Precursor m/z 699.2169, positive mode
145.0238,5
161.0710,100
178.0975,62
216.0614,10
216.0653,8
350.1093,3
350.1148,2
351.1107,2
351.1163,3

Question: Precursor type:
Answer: [2M+H]+
Question: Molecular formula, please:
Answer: C17H14F3N3O2
Question: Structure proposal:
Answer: O=C(Cc1cc(F)c(F)cc1F)NCCn1c(=O)[nH]c2ccccc21
Question: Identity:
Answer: N-[2-(2-oxo-2,3-dihydro-1H-1,3-benzodiazol-1-yl)ethyl]-2-(2,4,5-trifluorophenyl)acetamide
Question: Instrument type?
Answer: Bruker timsTOF Pro 2
Question: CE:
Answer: 60 eV
Question: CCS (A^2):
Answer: 230.7
